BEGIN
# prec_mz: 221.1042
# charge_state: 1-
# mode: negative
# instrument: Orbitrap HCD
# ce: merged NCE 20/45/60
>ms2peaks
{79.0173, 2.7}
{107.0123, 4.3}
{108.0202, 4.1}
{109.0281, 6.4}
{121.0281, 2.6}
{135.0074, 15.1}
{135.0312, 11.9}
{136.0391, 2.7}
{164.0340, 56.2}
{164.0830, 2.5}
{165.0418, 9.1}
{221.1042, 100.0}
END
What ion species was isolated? [M-H]-. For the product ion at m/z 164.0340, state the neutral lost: C4H9. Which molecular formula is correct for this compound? C10H14N4O2. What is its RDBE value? 6. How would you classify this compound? Purines and purine derivatives. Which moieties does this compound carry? imidazole; pyrimidine. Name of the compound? 3-Isobutyl-1-methylxanthine. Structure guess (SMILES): CC(C)Cn1c(=O)n(C)c(=O)c2[nH]cnc21.
